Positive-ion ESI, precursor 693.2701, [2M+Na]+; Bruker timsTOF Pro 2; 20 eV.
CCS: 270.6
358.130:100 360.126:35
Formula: C17H22ClN3O2
Rdbe: 8
